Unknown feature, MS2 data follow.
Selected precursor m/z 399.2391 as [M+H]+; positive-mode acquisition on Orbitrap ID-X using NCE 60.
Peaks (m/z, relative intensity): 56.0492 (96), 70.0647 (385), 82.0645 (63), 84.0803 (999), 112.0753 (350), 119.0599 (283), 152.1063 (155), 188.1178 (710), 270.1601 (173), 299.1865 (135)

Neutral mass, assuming [M+H]+: 399.2391 - 1.0073 = 398.2318 Da.
Tolerance 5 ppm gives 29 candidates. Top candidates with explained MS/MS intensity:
C22H30N4O3 +0.1 ppm, 100%
C12H28F2N10O3 +1.1 ppm, 92%
C15H30N10OS -1.6 ppm, 91%
C16H31N8O2P +2.7 ppm, 95%
C15H27FN10O2 +4.0 ppm, 100%
Tie-break: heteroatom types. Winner C22H30N4O3 (+0.1 ppm, RDBE 10); runner-up C15H27FN10O2 needs more element kinds.
Which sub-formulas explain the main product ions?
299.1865 C17H23N4O+, loss of a Boc group, as isobutene + CO2 (C5H8O2)
270.1601 C16H20N3O+, loss of C6H11NO2
188.1178 C11H14N3+, loss of C11H17NO3
152.1063 C9H14NO+, loss of C13H17N3O2
119.0599 C7H7N2+, loss of C15H24N2O3
112.0753 C6H10NO+, loss of C16H21N3O2
84.0803 C5H10N+, loss of C17H21N3O3; tetrahydropyridinium (piperidine type)
70.0647 C4H8N+, loss of C18H23N3O3; pyrrolinium (proline/pyrrolidine immonium)
56.0492 C3H6N+, loss of C19H25N3O3
Which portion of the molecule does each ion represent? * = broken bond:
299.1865 *N1CCCC(C(=O)N2CCC(n3cnc4ccccc43)C2)C1
188.1178 *N1CCC(n2cnc3ccccc32)C1
119.0599 *n1cnc2ccccc21
84.0803 *C1CCCN(*)C1
What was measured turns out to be CC(C)(C)OC(=O)N1CCCC(C(=O)N2CCC(n3cnc4ccccc43)C2)C1, i.e. C22H30N4O3.
